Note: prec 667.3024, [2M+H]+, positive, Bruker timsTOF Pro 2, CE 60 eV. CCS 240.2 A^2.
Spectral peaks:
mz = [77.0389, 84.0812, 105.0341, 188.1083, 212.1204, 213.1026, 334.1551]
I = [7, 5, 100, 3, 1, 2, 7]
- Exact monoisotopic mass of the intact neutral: 333.1477
- Molecular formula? C20H19N3O2
- Top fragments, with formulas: 334.1551 C20H20N3O2+; 188.1083 C12H14NO+; 105.0341 C7H5O+; 84.0812 C5H10N+; 77.0389 C6H5+
- Any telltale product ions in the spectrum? 105.0341 = benzoyl; 84.0812 = tetrahydropyridinium (piperidine type); 77.0389 = phenyl
- What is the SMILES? N#Cc1cccc(C(=O)NC2CCCN(C(=O)c3ccccc3)C2)c1
- Name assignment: N-(1-benzoylpiperidin-3-yl)-3-cyanobenzamide
